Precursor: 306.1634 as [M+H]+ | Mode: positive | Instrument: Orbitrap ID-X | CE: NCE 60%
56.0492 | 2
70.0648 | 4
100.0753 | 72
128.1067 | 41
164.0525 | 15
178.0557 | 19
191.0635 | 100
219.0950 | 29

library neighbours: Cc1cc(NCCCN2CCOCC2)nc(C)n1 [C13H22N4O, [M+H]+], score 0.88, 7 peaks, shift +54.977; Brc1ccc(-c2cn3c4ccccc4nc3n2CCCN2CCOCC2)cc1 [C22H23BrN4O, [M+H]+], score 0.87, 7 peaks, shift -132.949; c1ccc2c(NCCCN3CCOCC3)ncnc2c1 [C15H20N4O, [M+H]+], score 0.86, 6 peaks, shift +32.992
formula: C16H23N3OS
precursor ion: C16H24N3OS+
rdbe: 7
groups: tertiary amine; benzene ring; morpholine; thiazole
smiles: C1CN(CCCNc2nc3c(C)c(C)ccc3s2)CCO1
